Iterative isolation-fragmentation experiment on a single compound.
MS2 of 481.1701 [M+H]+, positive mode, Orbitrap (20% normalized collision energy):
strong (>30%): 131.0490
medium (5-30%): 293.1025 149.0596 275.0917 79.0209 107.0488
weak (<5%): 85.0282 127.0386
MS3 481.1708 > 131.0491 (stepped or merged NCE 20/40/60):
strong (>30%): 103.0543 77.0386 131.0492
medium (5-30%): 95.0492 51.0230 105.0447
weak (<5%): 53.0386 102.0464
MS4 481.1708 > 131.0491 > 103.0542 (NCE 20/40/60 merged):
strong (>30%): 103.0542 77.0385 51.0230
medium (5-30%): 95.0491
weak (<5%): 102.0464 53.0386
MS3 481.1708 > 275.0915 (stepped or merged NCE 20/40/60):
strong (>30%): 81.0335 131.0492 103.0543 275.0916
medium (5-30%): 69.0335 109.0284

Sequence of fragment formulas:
C23H29O11+ -(C14H22O10)-> C9H7O+ -(CO)-> C8H7+
C23H29O11+ -(C8H14O6)-> C15H15O5+
FORMULA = C23H28O11
CLASS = Fatty Acyls / Fatty acyl glycosides
SMILES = O(CC1OC(OC2CC(C(=O)OC)=CC(O)C2O)C(O)C(O)C1O)C(=O)C=Cc1ccccc1
